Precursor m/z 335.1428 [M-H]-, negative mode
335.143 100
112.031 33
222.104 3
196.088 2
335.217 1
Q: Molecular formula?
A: C15H18F2N6O
Q: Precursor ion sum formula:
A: C15H17F2N6O-
Q: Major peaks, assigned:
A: 112.031 C4H3FN3-
Q: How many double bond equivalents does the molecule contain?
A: 9
Q: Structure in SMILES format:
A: CC(C)c1nc(N2CCN(c3ncncc3F)CC2)[nH]c(=O)c1F
Q: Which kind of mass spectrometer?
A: Orbitrap ID-X
Q: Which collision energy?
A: NCE 20
